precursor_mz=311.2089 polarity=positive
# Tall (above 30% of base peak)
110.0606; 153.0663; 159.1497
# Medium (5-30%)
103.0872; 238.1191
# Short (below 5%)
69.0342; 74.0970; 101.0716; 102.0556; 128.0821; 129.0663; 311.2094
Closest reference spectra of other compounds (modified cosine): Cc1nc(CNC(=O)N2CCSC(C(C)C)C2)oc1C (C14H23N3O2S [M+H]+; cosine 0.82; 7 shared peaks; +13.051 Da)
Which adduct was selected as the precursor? [M+H]+
Neutral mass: 310.2005
Which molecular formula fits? C15H26N4O3
Rings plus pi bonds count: 5
What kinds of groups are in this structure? amide, urea
Suggested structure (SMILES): C(=O)(NCc1nc(C)c(C)o1)N(CC)CC(=O)NC(C)(C)C
Which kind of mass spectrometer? Bruker timsTOF Pro 2
Which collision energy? stepped 20/40/60 eV
